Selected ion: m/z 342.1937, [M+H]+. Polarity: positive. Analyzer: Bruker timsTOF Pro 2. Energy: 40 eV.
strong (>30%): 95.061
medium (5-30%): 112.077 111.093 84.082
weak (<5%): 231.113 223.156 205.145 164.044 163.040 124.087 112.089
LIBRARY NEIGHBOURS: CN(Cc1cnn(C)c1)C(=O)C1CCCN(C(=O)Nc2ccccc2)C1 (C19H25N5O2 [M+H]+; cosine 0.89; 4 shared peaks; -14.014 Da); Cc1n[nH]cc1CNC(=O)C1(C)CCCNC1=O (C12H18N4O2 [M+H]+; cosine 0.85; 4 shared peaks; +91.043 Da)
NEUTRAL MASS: 341.1852
FORMULA: C18H23N5O2
PRECURSOR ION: C18H24N5O2+
FRAGMENTS: 112.077 C6H10NO+; 95.061 C5H7N2+; 84.082 C5H10N+
DIAGNOSTIC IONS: 84.082 = tetrahydropyridinium (piperidine type)
RDBE: 10
SMILES: Cc1cc(CNC(=O)C2CCCN(C(=O)Nc3ccccc3)C2)[nH]n1
